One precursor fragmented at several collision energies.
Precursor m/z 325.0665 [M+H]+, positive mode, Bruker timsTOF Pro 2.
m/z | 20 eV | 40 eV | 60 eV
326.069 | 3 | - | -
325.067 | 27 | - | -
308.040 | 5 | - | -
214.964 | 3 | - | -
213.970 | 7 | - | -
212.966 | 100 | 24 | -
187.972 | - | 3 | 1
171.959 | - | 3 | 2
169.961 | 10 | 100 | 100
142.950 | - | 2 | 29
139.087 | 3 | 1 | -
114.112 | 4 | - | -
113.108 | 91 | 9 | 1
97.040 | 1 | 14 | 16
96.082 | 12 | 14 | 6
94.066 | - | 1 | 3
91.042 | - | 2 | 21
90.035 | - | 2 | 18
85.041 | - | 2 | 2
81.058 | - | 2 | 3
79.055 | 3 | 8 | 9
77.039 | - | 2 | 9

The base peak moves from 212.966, C7H6BrN2O+, at the lowest energy to 169.961, C6H5BrN+, at the highest.
Which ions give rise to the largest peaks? 212.966 C7H6BrN2O+, 169.961 C6H5BrN+, 113.108 C6H13N2+, 97.040 C4H5N2O+, 96.082 C6H10N+, 91.042 C6H5N+, 90.035 C6H4N+. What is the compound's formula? C13H17BrN4O. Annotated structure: NC12CCC1CN(C(=O)NCc1ccc(Br)cn1)C2.
